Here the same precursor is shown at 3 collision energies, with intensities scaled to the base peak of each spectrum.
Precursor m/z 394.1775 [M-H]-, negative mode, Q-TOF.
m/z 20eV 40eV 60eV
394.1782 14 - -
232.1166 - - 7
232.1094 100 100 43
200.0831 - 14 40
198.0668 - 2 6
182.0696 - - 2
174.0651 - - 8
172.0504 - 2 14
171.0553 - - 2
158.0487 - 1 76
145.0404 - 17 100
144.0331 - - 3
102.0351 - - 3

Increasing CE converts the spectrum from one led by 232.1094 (C12H14N3O2-) to one led by 145.0404 (C8H5N2O-).
Q: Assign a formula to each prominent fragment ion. 232.1094 C12H14N3O2-; 200.0831 C11H10N3O-; 172.0504 C9H6N3O-; 158.0487 C9H6N2O-; 145.0404 C8H5N2O-
Formula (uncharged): C22H25N3O4
What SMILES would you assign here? COCCN(Cc1nc2ccccc2c(=O)[nH]1)C(=O)Cc1cc(C)ccc1OC
